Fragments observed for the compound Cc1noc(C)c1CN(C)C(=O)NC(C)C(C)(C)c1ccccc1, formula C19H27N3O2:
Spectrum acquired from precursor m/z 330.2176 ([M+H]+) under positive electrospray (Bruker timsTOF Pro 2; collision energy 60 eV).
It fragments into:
{"mz_array": [91.0547,105.0703,77.0387,98.0605,79.0546,110.0600,103.0545,68.0498], "intensity_array": [1.00,0.75,0.11,0.11,0.10,0.08,0.08,0.04], "label": ["","C8H9+","C6H5+","C5H8NO+","C6H7+","C6H8NO+","C8H7+","C4H6N+"]}
